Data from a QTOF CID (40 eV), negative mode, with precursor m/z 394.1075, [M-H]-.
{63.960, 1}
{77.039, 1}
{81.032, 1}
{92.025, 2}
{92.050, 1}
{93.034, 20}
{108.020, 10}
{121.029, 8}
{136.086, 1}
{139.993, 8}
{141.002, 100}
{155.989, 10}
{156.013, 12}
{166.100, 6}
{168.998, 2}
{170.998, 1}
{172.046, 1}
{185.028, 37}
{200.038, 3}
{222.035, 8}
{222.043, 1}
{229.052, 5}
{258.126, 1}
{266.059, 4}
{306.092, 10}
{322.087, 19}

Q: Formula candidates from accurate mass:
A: C17H21N3O6S (-0.8 ppm), C12H18F5N3O6 (+8.1 ppm), C13H27Cl2NO8 (+8.6 ppm); 151 CHNOPSFCl formulas within 10 ppm
Q: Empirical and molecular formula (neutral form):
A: C17H21N3O6S
Q: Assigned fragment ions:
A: 322.087 C14H16N3O4S-; 185.028 C8H9O3S-; 156.013 C6H6NO2S-; 141.002 C6H5O2S-; 93.034 C6H5O-
Q: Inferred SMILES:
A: CCOc1ccc(S(=O)(=O)Nc2ccn(C3CCOCC3)n2)cc1C(=O)O
